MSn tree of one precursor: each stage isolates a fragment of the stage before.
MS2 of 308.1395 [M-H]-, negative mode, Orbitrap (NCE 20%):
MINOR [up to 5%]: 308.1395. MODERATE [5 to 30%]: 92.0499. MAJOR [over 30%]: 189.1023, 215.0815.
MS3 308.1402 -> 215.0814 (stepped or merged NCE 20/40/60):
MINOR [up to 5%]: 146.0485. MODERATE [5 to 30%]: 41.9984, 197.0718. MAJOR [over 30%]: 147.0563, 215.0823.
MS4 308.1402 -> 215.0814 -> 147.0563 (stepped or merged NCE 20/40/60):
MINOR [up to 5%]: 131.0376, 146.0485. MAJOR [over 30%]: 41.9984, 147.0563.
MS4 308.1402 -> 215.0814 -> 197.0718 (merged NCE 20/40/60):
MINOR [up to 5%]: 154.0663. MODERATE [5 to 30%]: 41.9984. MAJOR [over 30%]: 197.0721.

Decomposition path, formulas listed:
C18H18N3O2- -(C6H7N)-> C12H11N2O2- -(C4H4O)-> C8H7N2O-
C18H18N3O2- -(C6H7N)-> C12H11N2O2- -(H2O)-> C12H9N2O-
Which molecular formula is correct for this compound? C18H19N3O2
Putative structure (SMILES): Cc1c(NC(=O)Nc2ccccc2)cccc1NC(=O)C1CC1
